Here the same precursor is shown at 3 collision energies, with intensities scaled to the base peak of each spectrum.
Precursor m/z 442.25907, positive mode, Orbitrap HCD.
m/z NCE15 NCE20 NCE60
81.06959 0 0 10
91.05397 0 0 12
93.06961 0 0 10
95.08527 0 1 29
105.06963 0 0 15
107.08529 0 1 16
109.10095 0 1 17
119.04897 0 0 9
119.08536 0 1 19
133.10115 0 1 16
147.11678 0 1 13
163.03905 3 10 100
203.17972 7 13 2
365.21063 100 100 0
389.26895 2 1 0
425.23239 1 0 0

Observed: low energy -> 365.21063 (C24H29O3+) base peak; high energy -> 163.03905 (C9H7O3+) base peak.
ADDUCT	[M+NH4]+
FRAGMENTS	365.21063 C24H29O3+; 203.17972 C15H23+; 163.03905 C9H7O3+; 147.11678 C11H15+; 133.10115 C10H13+; 119.08536 C9H11+; 109.10095 C8H13+; 107.08529 C8H11+
FORMULA	C26H32O5
CLASS	Coumarins and derivatives
SMILES	C=C1CCC2C(C)(C)C(OC(C)=O)CCC2(C)C1COc1ccc2ccc(=O)oc2c1
NAME	Coumarin, 7-((decahydro-6-hydroxy-5,5,8a-trimethyl-2-methylene-1-naphthyl)methoxy)-, acetate
